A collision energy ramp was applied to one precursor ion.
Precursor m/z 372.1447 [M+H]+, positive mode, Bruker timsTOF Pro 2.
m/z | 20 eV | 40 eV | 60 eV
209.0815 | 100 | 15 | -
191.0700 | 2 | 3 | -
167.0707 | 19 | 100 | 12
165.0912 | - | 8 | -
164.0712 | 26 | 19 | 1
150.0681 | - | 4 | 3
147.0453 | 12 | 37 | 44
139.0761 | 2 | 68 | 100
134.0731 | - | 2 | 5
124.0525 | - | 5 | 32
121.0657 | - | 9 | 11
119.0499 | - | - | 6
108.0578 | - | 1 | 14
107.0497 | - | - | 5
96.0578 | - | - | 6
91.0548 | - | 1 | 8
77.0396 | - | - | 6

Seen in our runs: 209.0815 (C11H13O4+) tops the low-energy scan, 139.0761 (C8H11O2+) tops the high-energy scan.
FORMULA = C20H21NO6
SMILES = c12cc(C(=O)NC(CC(=O)O)c3ccc(OC)c(OC)c3)ccc1OCC2
NAME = 3-[(2,3-dihydro-1-benzofuran-5-yl)formamido]-3-(3,4-dimethoxyphenyl)propanoic acid
